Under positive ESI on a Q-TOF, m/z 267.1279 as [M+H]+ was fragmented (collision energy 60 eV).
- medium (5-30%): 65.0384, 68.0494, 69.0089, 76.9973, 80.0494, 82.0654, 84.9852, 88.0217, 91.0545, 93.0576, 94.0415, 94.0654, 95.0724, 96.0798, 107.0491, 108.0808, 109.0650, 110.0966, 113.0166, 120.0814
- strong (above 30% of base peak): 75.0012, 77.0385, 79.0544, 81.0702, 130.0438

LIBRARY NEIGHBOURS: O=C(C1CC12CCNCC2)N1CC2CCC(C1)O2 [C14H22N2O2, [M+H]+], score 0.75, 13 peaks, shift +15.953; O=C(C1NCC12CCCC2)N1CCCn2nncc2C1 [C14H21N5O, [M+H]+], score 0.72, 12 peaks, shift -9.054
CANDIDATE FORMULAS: C13H24Cl2O (+0.8 ppm), C12H18N4OS (+1.8 ppm), C9H16F2N4O3 (+5.9 ppm), C14H19ClN2O (+7.6 ppm); 17 CHNOPSFCl formulas within 10 ppm
FORMULA: C12H18N4OS
SMILES: CCc1nnc(NC(=O)C2CC23CCNCC3)s1
NAME: N-(5-ethyl-1,3,4-thiadiazol-2-yl)-6-azaspiro[2.5]octane-1-carboxamide
